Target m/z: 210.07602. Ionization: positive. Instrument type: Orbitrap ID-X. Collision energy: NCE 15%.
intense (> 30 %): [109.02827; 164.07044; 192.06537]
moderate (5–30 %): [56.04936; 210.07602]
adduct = [M+H]+
candidate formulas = C10H11NO4 (-0.3 ppm), C8H13F2NOS (+0.7 ppm), C5H12ClN5O2 (+3.8 ppm)
formula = C10H11NO4
fragments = 192.06537 C10H10NO3+, 164.07044 C9H10NO2+, 109.02827 C6H5O2+, 56.04936 C3H6N+
neutral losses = H2O (water) to 192.06537, CH2O2 (formic acid (or H2O + CO)) to 164.07044
rdbe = 6
smiles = Cc1ccoc1C(=O)NC1(C(=O)O)CC1
